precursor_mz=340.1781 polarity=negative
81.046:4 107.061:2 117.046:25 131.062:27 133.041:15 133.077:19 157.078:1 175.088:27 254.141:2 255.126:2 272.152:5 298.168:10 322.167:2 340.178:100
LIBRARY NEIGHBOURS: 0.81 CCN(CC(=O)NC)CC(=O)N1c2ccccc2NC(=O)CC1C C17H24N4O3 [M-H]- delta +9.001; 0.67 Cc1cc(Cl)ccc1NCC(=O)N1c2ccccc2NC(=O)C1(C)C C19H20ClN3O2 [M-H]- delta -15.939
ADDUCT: [M-H]-
NEUTRAL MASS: 341.1852
CANDIDATE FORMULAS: C18H23N5O2 (+0.6 ppm), C11H28N5O5P (+7.5 ppm), C14H29ClFN3O3 (-8.1 ppm), C10H24FN7O5 (+9.0 ppm); 30 CHNOPSFCl formulas within 10 ppm
FORMULA: C18H23N5O2
FRAGMENTS: 175.088 C10H11N2O-, 131.062 C8H7N2-, 117.046 C7H5N2-
GROUPS: amide, lactam, secondary amine, benzene ring, pyrazole
SMILES: Cc1cnn(CCNCC(=O)N2c3ccccc3NC(=O)CC2C)c1
INSTRUMENT: Bruker timsTOF Pro 2
COLLISION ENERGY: stepped 20/40/60 eV
CCS: 180.3
